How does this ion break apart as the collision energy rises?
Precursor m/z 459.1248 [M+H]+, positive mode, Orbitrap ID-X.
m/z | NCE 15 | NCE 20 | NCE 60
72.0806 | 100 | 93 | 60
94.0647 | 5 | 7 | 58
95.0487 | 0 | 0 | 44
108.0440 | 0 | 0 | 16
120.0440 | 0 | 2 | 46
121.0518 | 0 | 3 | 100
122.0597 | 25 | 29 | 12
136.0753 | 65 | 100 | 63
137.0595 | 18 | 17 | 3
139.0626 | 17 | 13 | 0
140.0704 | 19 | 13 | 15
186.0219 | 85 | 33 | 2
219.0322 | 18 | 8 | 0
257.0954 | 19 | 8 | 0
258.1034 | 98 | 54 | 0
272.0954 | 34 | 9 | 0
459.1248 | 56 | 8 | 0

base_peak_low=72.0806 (C4H10N+); base_peak_high=121.0518 (C7H7NO+)
- Based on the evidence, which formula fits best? C19H26N2O7S2
- Can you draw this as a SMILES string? CCN(CC)S(=O)(=O)c1ccc(OC)c(NS(=O)(=O)c2cc(OC)ccc2OC)c1
